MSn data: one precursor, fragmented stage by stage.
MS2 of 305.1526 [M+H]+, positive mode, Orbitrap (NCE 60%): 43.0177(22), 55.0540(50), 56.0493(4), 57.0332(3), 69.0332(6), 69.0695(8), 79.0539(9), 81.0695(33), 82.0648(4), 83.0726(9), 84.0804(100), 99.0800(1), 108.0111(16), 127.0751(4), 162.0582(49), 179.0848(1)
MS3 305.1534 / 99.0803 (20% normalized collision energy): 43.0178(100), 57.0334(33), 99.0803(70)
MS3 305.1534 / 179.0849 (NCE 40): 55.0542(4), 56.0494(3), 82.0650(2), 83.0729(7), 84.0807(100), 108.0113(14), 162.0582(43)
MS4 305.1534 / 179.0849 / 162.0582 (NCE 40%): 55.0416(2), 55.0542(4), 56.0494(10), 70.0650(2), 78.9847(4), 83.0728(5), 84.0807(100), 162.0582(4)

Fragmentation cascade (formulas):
C13H25N2O4S+, minus C7H14N2O3S gives C6H11O+
C13H25N2O4S+, minus C7H10O2 gives C6H15N2O2S+, minus H3N gives C6H12NO2S+
- Which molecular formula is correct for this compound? C13H24N2O4S
- Output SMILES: CC1CC(C(=O)NC2CCCN(S(C)(=O)=O)C2)CCO1
